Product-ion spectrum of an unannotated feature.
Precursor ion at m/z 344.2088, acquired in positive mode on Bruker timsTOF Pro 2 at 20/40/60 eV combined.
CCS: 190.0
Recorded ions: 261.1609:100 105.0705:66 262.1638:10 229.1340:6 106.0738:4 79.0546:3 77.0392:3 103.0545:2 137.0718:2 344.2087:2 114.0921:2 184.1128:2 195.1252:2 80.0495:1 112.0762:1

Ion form [M+H]+; neutral M computed as 344.2088 - 1.0073 = 343.2015.
Tolerance 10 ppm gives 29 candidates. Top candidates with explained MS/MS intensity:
C9H27FN9O2P +1.7 ppm, 97%
C18H25N5O2 +2.0 ppm, 100%
C13H26ClN9 +4.5 ppm, 92%
C13H25F4N5O +5.8 ppm, 94%
C13H23F2N9 -8.5 ppm, 94%
Fragments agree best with C18H25N5O2, which has 9 rings plus double bonds and a +2.0 ppm error.
Taking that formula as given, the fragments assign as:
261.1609 C15H21N2O2+, loss of C3H5N3
229.1340 C14H17N2O+, loss of C4H9N3O
105.0705 C8H9+, loss of C10H17N5O2
Match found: C18H25N5O2 / C1(c2nncn2C)CC(OC)CN1CC(=O)NCc1cccc(C)c1
